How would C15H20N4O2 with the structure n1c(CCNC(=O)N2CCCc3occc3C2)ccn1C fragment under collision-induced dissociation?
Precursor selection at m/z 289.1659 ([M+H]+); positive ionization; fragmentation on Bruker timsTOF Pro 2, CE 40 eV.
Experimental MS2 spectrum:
77.0397 3
82.0658 2
91.0552 6
93.0708 4
95.0500 11
108.0821 6
109.0767 100
110.0973 3
121.0654 12
122.0607 4
136.0763 31
138.0921 5
152.0826 31
164.0717 10
